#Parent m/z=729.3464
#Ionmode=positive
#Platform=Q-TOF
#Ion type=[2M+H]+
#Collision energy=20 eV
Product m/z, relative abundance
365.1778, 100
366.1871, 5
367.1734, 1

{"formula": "C21H21FN4O"}
